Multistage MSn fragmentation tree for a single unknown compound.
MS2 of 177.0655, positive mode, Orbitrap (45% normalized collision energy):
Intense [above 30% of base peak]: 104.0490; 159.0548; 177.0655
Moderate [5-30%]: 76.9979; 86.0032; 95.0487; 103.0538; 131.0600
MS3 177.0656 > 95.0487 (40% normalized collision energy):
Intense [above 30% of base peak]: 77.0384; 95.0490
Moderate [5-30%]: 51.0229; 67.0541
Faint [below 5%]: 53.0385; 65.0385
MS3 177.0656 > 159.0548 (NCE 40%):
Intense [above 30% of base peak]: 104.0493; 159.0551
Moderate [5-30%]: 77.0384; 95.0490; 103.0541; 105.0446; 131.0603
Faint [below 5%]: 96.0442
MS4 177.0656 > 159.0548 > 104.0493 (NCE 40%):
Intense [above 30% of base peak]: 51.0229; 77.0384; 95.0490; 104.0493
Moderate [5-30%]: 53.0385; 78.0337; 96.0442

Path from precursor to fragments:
C9H9N2O2+ -(H2O)-> C9H7N2O+ -(C2HNO)-> C7H6N+
{"adduct": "[M+H]+", "formula": "C9H8N2O2", "smiles": "Cc1ccc2[nH]nc(C(=O)O)c2c1"}
